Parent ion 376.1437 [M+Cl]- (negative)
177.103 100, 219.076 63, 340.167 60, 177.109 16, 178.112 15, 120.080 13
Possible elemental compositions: C19H23N3O3 (+1.0 ppm), C16H30ClF2NS (-3.7 ppm), C13H25F2N3O5 (-5.7 ppm); 42 CHNOPSFCl formulas within 10 ppm. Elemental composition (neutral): C19H23N3O3. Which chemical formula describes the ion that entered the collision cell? C19H23ClN3O3-. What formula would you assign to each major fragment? 340.167 C19H22N3O3-; 219.076 C11H11N2O3-; 177.103 C10H13N2O-. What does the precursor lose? ClH (hydrogen chloride) to 340.167. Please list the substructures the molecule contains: amide; methoxy; urea; benzene ring. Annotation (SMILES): COc1cccc(CNC(=O)NCC(=O)Nc2c(C)cccc2C)c1. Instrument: Bruker timsTOF Pro 2. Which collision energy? 20 eV. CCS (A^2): 183.3.
